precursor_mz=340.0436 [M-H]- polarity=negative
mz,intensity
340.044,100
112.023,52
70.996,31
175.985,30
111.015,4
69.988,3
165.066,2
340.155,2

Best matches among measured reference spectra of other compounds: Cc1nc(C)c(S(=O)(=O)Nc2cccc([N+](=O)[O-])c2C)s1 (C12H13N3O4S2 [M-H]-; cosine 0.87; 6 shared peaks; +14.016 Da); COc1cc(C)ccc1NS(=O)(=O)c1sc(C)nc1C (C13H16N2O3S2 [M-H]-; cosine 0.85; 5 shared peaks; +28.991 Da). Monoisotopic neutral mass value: 341.0504. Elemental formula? C13H15N3O4S2. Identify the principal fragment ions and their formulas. 175.985 C5H6NO2S2-; 112.023 C5H6NS-; 111.015 C5H5NS-. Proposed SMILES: Cc1nc(C)c(S(=O)(=O)Nc2c(C)ccc([N+](=O)[O-])c2C)s1. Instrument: Bruker timsTOF Pro 2. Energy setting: 20/40/60 eV combined. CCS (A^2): 170.3.
